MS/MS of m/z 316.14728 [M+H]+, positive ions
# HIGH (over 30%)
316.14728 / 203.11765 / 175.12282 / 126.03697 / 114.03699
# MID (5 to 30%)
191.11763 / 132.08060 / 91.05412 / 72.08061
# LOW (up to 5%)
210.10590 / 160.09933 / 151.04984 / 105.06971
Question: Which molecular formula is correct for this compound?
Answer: C17H21N3OS
Question: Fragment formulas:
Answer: 203.11765 C12H15N2O+; 175.12282 C11H15N2+; 126.03697 C6H8NS+; 114.03699 C5H8NS+; 91.05412 C7H7+
Question: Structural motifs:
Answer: lactam, tertiary amine, benzene ring, piperazine, thiazole
Question: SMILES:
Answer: Cc1nc(C)c(CN2CCN(Cc3ccccc3)C(=O)C2)s1
Question: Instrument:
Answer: Orbitrap ID-X
Question: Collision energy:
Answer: NCE 30%
